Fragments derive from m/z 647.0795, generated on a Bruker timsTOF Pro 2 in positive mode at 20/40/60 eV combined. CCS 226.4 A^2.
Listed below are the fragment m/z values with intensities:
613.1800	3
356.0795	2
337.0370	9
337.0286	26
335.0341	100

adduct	[2M+Na]+
formula	C12H13ClN4O2S
fragments	335.0341 C12H13ClN4NaO2S+
rdbe	8
smiles	CN(Cc1ccc(Cl)cc1)C(=O)CSc1n[nH]c(=O)[nH]1
